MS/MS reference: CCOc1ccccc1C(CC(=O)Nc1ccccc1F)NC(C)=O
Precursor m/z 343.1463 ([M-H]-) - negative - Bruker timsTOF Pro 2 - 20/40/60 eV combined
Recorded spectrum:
above 30% of base peak: 110.041
5-30%: 343.147	132.046	284.110	301.136	152.051	236.072	90.035
CCS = 183.1
